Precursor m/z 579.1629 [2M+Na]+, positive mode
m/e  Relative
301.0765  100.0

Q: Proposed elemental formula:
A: C14H12F2N2O2
Q: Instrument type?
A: Bruker timsTOF Pro 2
Q: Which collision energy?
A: 40 eV
Q: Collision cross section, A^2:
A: 226.5
